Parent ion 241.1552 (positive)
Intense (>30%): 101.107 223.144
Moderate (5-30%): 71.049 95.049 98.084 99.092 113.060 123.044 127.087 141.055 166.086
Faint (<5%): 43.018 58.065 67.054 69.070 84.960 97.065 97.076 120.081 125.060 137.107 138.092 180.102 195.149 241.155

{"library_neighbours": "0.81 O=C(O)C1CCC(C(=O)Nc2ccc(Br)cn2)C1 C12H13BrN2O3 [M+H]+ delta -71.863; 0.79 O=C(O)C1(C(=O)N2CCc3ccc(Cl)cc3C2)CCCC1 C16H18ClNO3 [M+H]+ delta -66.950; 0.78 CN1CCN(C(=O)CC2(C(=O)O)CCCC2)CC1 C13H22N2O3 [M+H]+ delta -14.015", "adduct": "[M+H]+", "neutral_mass": "240.1474", "candidate_formulas": "C12H20N2O3 (+2.2 ppm), C9H21FN2O4 (-2.5 ppm), C10H22F2N2S (+3.1 ppm)", "formula": "C12H20N2O3", "smiles": "N1(C(=O)C2C(C(=O)O)C2(C)C)CCN(C)CC1", "name": "(1R,3R)-2,2-dimethyl-3-(4-methylpiperazine-1-carbonyl)cyclopropane-1-carboxylic acid", "instrument": "Orbitrap ID-X", "collision_energy": "NCE 30%"}
